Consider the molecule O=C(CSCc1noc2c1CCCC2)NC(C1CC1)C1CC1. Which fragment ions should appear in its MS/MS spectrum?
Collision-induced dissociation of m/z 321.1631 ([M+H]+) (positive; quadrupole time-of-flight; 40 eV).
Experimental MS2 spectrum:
65.039 4 C5H5+
67.055 35 C5H7+
77.040 9 C6H5+
79.055 3 C6H7+
80.062 3 C6H8+
91.055 10 C7H7+
93.070 29 C7H9+
95.086 100 C7H11+
108.081 5 C7H10N+
128.053 4 C6H10NS+
136.076 3 C8H10NO+
140.053 3 C7H10NS+
182.064 9 C9H12NOS+
Collision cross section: 181.8
